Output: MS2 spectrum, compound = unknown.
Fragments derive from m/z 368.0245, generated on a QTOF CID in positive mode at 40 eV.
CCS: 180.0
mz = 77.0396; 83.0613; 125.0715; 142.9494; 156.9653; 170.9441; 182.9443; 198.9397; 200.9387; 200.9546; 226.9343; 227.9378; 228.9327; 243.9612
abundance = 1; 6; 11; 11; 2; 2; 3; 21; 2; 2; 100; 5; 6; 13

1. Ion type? [M+H]+
2. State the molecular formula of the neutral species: C14H14BrN3O4
3. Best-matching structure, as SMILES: n1oc(C)nc1C(C)(C)NC(=O)c1cc(Br)cc(C(=O)O)c1
